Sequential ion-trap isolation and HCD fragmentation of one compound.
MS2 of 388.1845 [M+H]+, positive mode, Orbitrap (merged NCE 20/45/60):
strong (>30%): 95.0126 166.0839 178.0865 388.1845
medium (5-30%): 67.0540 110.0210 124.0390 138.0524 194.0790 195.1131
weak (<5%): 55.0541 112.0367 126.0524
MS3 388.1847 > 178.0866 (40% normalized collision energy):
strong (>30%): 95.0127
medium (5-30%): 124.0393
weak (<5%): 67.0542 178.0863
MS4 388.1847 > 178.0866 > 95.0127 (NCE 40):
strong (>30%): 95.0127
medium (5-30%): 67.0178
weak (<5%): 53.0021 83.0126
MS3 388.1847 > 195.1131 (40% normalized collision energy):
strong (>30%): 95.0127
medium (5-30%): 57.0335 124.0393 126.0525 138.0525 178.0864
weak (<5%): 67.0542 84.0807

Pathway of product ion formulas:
C18H25F3N3O3+ -(C8H13F3N2O)-> C10H12NO2+ -(C5H9N)-> C5H3O2+
C18H25F3N3O3+ -(C8H10F3NO)-> C10H15N2O2+
Neutral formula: C18H24F3N3O3. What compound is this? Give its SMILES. O=C(NC1CCN(C(=O)c2ccco2)CC1)C1CCCN(CC(F)(F)F)C1.
